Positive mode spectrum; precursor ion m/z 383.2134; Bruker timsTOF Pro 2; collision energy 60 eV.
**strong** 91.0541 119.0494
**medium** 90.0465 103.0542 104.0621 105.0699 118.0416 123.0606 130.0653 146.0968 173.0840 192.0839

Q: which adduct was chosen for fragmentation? [M+H]+
What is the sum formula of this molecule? C23H27FN2O2
Putative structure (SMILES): Cc1cc(C2CN(C(=O)c3ccc(CN4CCCC4)cc3)CCO2)ccc1F
